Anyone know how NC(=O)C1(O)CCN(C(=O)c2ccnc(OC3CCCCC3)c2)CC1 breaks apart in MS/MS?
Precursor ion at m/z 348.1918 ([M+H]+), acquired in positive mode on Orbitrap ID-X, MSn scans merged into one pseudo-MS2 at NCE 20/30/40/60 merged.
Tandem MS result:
53.0386	30
94.0286	69
98.0600	45
111.0552	41
122.0235	45
139.0501	100
221.0922	57
266.1135	64
